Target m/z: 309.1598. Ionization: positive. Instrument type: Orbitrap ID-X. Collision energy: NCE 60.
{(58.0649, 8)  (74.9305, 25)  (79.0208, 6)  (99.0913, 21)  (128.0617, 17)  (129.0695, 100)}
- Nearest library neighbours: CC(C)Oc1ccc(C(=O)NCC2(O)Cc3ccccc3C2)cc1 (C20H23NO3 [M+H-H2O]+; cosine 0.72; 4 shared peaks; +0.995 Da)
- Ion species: [M+H-H2O]+
- Possible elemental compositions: C19H22N2O3 (+0.1 ppm), C12H22N8OS (-2.0 ppm), C12H28ClN4O2P (-2.3 ppm), C17H27O4P (-4.9 ppm); 20 CHNOPSFCl formulas within 5 ppm
- Which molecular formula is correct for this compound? C19H22N2O3
- Determine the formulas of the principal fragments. 129.0695 C10H9+, 128.0617 C10H8+, 58.0649 C3H8N+
- Give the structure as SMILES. C1c2ccccc2CC1(O)CNC(=O)Nc1ccc(OCC)cc1
